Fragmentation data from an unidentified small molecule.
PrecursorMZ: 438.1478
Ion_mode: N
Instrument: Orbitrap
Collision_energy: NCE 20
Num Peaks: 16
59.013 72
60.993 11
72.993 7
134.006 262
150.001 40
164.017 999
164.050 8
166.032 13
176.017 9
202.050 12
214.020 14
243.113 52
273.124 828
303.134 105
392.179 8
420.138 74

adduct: [M-H]-
formula: C23H25N3O4S
smiles: C(c1ccccc1)C(NC(=O)C(O)C(O)c1nc2ccccc2s1)C(=O)N1CCCC1
